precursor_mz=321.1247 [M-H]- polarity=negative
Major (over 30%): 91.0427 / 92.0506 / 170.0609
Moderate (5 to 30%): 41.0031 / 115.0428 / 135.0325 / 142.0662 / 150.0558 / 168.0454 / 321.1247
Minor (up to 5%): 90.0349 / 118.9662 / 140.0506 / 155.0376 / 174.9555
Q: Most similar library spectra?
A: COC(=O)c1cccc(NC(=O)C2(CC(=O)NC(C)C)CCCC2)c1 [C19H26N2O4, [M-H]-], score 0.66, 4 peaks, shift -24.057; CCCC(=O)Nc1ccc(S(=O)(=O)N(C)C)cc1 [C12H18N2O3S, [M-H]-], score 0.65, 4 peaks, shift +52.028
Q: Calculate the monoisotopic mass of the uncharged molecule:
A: 322.1317
Q: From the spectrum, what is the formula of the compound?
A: C19H18N2O3
Q: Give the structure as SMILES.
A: COC(=O)c1cccc(NC(=O)CCc2cccc3[nH]ccc23)c1
Q: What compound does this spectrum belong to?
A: METHYL 3-[3-(1H-INDOL-4-YL)PROPANAMIDO]BENZOATE
Q: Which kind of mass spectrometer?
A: Orbitrap ID-X, MSn scans merged into one pseudo-MS2
Q: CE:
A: NCE 20/40/45/60 merged
